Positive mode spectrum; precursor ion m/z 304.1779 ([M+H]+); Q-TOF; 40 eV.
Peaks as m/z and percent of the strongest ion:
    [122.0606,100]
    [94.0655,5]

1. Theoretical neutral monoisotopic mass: 303.1695
2. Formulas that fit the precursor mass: C15H21N5O2 (+3.6 ppm), C10H19F2N9 (-8.3 ppm), C20H21N3 (-9.6 ppm); 16 CHNOPSFCl formulas within 10 ppm
3. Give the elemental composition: C15H21N5O2
4. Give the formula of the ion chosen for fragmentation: C15H22N5O2+
5. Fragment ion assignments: 122.0606 C7H8NO+, 94.0655 C6H8N+
6. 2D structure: Cc1nc(CN2CCN(C(=O)c3ccc(C)n3C)CC2)no1
